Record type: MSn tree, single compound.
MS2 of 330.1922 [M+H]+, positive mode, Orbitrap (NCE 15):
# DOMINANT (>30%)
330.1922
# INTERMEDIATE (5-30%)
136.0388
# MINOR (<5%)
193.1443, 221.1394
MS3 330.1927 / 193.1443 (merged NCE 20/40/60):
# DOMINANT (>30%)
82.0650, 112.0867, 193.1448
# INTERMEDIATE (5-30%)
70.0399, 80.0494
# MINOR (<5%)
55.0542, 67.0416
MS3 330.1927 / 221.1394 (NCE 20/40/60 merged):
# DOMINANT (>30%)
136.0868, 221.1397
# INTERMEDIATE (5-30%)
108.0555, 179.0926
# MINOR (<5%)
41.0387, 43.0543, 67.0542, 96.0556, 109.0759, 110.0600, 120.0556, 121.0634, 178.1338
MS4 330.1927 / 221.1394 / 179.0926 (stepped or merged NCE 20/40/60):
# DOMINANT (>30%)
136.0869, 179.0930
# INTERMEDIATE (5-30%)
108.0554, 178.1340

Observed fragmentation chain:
C17H24N5O2+, minus C7H7NO2 gives C10H17N4+
C17H24N5O2+, minus C6H7NO gives C11H17N4O+, minus C3H6 gives C8H11N4O+
What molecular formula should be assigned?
C17H23N5O2
Identified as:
2-METHOXY-5-[4-(4-PROPYL-4H-1,2,4-TRIAZOL-3-YL)PIPERIDINE-1-CARBONYL]PYRIDINE
In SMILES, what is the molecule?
CCCn1cnnc1C1CCN(C(=O)c2ccc(OC)nc2)CC1
